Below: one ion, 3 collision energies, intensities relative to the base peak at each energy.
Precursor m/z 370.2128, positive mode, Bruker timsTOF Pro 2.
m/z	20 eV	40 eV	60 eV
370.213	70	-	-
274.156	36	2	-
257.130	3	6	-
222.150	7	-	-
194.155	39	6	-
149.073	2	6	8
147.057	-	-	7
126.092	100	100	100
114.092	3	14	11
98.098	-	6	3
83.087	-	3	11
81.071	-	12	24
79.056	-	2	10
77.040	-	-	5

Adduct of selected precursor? [M+H]+. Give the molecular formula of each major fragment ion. 274.156 C15H20N3O2+, 194.155 C12H20NO+, 126.092 C7H12NO+, 114.092 C6H12NO+, 83.087 C6H11+, 81.071 C6H9+, 79.056 C6H7+. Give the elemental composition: C21H27N3O3. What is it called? N-{4-[3-(4-hydroxy-3-methylphenyl)-1,2,4-oxadiazol-5-yl]cyclohexyl}cyclopentanecarboxamide. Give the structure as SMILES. Cc1cc(-c2noc(C3CCC(NC(=O)C4CCCC4)CC3)n2)ccc1O.
